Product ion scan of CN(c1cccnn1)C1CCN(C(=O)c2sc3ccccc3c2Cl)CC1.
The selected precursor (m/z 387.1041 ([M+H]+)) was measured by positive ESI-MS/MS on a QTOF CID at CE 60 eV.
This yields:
194.967 100 C9H4ClOS+
166.972 62 C8H4ClS+
132.003 6 C8H4S+
123.000 13
110.072 4 C5H8N3+
Collision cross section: 191.0
